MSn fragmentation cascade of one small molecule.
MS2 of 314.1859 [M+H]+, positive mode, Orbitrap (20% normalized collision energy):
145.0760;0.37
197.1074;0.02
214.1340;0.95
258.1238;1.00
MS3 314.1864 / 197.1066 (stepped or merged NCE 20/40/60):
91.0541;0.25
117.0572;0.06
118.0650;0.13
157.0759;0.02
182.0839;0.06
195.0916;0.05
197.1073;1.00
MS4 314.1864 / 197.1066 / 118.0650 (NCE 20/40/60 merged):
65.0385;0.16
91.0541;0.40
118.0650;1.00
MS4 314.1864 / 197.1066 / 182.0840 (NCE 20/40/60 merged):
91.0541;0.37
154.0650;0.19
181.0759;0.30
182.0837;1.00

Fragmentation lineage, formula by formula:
C18H24N3O2+, minus C5H11NO2 gives C13H13N2+, minus C5H5N gives C8H8N+
C18H24N3O2+, minus C5H11NO2 gives C13H13N2+, minus CH3 gives C12H10N2+
Proposed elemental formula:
C18H23N3O2
Connectivity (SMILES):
CC(C)(C)OC(=O)N1CCCC1c1ncc(-c2ccccc2)[nH]1
